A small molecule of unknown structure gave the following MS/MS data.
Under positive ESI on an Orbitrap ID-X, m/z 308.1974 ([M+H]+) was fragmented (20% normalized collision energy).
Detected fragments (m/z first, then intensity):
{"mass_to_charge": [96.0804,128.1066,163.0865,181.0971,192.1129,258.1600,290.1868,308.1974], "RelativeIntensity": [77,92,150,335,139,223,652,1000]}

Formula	C16H25N3O3
Groups	amide, alcohol, methoxy, piperidine, pyrazole
Smiles	COCC1(O)CCN(C(=O)c2ccn(C3CCCC3)n2)CC1
